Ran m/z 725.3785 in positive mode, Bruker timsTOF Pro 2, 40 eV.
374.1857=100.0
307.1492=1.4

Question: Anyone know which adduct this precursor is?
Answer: [2M+Na]+
Question: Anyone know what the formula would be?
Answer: C18H26FN3O3
